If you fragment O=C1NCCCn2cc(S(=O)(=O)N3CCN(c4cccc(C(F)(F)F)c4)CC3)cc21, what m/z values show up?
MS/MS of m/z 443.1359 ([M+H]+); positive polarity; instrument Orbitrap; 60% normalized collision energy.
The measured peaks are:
SMALL (0-5%): m/z 149.071 [C8H9N2O+] 200.068 [C10H9F3N+] 229.095 [C11H12F3N2+]
MEDIUM (5-30%): m/z 56.049 [C3H6N+] 145.076 165.066 213.033
LARGE (30-100%): m/z 188.068 [C9H9F3N+]
